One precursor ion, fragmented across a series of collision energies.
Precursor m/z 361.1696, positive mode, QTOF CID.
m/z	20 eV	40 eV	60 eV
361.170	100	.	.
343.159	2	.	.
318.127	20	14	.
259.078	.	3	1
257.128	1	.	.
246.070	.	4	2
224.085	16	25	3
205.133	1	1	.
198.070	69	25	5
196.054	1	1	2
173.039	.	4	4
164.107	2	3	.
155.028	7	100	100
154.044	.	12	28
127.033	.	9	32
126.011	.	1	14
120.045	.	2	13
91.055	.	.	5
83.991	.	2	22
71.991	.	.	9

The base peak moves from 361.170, C18H25N4O2S+, at the lowest energy to 155.028, C6H7N2OS+, at the highest.
Q: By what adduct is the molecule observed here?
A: [M+H]+
Q: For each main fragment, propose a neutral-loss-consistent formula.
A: 318.127 C16H20N3O2S+, 224.085 C10H14N3OS+, 198.070 C8H12N3OS+, 155.028 C6H7N2OS+, 154.044 C6H8N3S+, 127.033 C5H7N2S+, 126.011 C4H4N3S+, 120.045 C7H6NO+
Q: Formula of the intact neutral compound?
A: C18H24N4O2S
Q: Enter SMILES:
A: CCNc1nc(C(=O)N2CCN(c3ccccc3OCC)CC2)cs1
